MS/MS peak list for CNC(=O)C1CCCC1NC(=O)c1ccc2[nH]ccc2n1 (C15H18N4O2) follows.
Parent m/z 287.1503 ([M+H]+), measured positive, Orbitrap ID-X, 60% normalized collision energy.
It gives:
95.049 [1.00]; 135.055 [0.43]; 67.054 [0.37]; 144.055 [0.08]; 163.050 [0.06]
65.038 [0.06]; 117.045 [0.05]; 58.029 [0.02]
